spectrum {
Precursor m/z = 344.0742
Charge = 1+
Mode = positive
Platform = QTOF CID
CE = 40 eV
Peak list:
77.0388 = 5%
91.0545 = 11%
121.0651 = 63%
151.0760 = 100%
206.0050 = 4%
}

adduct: [M+H]+
neutral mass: 343.0660
fragments: 151.0760 C9H11O2+, 121.0651 C8H9O+, 91.0545 C7H7+
diagnostic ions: 121.0651 = methoxybenzyl; 91.0545 = benzyl/tropylium; 77.0388 = phenyl
formula: C13H17N3O4S2
groups: methoxy; aniline nitrogen; sulfonamide; benzene ring; thiazole
smiles: COc1ccc(CN(C)c2ncc(S(N)(=O)=O)s2)c(OC)c1
